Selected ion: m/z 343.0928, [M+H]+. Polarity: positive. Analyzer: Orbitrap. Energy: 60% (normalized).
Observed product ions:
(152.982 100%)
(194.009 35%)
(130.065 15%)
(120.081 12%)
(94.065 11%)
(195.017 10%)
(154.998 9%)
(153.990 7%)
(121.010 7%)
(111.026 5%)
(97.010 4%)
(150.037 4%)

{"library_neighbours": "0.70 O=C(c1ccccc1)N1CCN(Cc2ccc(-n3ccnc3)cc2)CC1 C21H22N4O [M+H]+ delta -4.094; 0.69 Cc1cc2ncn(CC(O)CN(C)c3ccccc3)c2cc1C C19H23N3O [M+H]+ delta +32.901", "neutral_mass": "342.0861", "formula": "C18H18N2OS2", "fragments": "194.009 C9H8NS2+; 130.065 C9H8N+; 120.081 C8H10N+", "smiles": "CCc1ccccc1NC(=O)Cc1sc(C)nc1-c1cccs1"}
